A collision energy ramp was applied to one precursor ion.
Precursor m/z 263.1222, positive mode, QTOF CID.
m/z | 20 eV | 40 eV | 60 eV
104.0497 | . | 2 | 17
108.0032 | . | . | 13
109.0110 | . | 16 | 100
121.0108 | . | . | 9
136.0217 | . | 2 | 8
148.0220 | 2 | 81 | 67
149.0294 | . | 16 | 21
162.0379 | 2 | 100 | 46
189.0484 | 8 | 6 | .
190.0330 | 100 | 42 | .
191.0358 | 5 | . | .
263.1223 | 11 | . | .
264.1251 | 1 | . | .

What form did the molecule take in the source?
[M+H]+
Major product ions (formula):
190.0330 C10H8NOS+; 162.0379 C9H8NS+; 149.0294 C8H7NS+; 148.0220 C8H6NS+
Which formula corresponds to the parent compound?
C14H18N2OS
Best-matching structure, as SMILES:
n1c(CCC(=O)NC(C)CC)sc2ccccc12
